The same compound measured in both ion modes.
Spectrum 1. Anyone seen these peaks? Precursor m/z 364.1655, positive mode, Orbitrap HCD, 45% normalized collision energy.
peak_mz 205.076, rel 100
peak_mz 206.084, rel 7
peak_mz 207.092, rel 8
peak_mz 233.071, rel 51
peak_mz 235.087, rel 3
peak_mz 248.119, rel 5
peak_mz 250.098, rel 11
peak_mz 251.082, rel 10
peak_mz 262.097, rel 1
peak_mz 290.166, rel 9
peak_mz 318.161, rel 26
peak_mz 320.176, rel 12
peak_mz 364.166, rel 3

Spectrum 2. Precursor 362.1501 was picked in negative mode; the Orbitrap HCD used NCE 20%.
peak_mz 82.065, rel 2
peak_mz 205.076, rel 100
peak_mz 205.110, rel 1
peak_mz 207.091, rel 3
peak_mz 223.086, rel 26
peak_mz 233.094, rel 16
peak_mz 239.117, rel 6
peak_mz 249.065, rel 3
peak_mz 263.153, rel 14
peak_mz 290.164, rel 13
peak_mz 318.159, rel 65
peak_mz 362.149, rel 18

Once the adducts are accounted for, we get 363.1582 from 364.1655 as [M+H]+, 363.1574 from 362.1501 as [M-H]-.
Q: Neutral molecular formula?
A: C21H21N3O3
Q: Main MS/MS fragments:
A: from the [M+H]+ precursor, 320.176 C20H22N3O+; 318.161 C20H20N3O+; 250.098 C15H12N3O+; 233.071 C15H9N2O+; 205.076 C14H9N2+
Q: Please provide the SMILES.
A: OC(=O)C(CC(C)C)NC(=O)c1cc(-c2ccccn2)nc2ccccc12
